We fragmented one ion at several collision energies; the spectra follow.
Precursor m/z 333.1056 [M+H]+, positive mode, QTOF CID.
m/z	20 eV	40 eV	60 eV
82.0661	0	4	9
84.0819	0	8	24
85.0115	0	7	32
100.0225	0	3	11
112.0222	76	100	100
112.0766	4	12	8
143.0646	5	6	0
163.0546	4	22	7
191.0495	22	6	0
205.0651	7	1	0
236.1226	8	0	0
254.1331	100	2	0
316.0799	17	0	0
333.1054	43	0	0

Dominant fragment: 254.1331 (C12H20N3OS+) at low energy, 112.0222 (C5H6NS+) at high energy.
- Fragment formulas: 316.0799 C12H18N3O3S2+, 254.1331 C12H20N3OS+, 191.0495 C6H11N2O3S+, 163.0546 C5H11N2O2S+, 112.0766 C6H10NO+, 112.0222 C5H6NS+, 100.0225 C4H6NS+, 84.0819 C5H10N+
- What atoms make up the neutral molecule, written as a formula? C12H20N4O3S2
- Identify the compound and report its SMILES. Cc1ncsc1CN(C)C(=O)C1CCN(S(N)(=O)=O)CC1
